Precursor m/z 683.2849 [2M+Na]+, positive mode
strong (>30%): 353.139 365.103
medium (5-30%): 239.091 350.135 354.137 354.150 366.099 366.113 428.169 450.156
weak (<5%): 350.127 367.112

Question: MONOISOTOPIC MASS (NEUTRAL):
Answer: 330.1492
Question: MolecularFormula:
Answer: C17H19FN4O2
Question: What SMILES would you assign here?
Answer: Cn1cnnc1C1CN(C(=O)C2CC2c2ccc(F)cc2)CCO1
Question: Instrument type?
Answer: Bruker timsTOF Pro 2
Question: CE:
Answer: 20/40/60 eV combined
Question: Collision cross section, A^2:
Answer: 260.2
